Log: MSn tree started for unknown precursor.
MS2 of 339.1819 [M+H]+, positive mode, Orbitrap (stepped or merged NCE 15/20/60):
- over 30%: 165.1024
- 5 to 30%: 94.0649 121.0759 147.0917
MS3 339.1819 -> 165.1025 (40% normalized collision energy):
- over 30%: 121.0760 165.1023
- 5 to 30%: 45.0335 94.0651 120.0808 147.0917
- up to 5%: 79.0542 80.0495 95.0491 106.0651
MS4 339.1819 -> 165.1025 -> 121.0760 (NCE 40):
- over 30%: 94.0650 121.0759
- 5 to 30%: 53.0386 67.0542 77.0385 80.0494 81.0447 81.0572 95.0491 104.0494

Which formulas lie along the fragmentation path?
C19H23N4O2+ -(C10H10N2O)-> C9H13N2O+ -(C2H4O)-> C7H9N2+
Molecular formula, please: C19H22N4O2
What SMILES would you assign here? Cc1ccc2[nH]c(C(=O)NC3CCCc4c3cnn4CCO)cc2c1
